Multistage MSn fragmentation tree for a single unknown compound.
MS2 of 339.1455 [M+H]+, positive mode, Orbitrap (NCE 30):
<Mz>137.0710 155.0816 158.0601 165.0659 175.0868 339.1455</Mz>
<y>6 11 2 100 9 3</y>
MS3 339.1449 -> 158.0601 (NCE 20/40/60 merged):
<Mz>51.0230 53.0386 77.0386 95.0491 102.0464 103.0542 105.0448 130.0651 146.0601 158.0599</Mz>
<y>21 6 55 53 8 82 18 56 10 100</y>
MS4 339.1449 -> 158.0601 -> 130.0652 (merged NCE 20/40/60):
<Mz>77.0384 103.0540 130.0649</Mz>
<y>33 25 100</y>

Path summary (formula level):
C18H19N4O3+ -(C8H11N3O2)-> C10H8NO+ -(CO)-> C9H8N+
- Elemental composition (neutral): C18H18N4O3
- Inferred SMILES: Cc1ncn(CC(=O)NCc2cncc(-c3ccco3)c2)c(=O)c1C
